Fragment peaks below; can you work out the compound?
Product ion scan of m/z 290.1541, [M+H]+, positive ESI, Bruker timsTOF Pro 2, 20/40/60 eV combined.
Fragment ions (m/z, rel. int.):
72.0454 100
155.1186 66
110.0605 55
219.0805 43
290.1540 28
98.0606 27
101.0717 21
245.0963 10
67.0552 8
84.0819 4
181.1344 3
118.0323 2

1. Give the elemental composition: C12H23N3O3S
2. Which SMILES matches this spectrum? CN(C)C(=O)N1CCC(S(=O)(=O)N2CCCC2)CC1
